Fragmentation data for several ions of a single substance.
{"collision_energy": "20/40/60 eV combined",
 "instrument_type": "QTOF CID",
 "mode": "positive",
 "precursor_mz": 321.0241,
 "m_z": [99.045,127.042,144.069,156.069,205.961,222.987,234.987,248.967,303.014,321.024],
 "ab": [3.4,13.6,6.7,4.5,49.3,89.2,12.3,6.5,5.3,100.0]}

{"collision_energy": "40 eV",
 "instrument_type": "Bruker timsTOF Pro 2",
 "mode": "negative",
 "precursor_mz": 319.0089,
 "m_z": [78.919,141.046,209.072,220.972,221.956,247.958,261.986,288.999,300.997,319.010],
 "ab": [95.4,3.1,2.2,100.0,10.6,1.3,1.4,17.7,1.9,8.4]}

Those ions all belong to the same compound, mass 320.0168 from 321.0241 as [M+H]+, 320.0162 from 319.0089 as [M-H]-.
Which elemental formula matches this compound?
C14H13BrN2O2
Assigned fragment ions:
from the [M-H]- precursor, 288.999 C13H10BrN2O-; 220.972 C9H6BrN2-; 141.046 C9H5N2-; 78.919 Br-
Structure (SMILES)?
c1cc2c(NC(=O)C3CCOC3)nccc2cc1Br
